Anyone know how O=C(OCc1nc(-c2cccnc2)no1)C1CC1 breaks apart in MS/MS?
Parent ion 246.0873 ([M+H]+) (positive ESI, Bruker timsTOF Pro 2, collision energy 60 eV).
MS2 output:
78.034	13 = C5H4N+
79.041	8 = C5H5N+
103.029	3
105.045	100
121.040	18 = C6H5N2O+
CCS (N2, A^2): 161.3
